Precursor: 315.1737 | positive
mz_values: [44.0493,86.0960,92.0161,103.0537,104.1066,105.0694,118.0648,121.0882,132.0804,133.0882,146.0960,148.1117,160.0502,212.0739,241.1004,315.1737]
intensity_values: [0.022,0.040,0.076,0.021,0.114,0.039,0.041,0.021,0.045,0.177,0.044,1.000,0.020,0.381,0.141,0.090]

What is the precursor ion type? [M+H]+
Monoisotopic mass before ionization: 314.1664
Elemental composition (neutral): C15H26N2O3S
Equivalents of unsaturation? 4
SMILES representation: CC(C)(O)CCNC(C)c1ccc(S(=O)(=O)N(C)C)cc1
Instrument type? Orbitrap ID-X
Which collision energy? NCE 20/30/60 merged
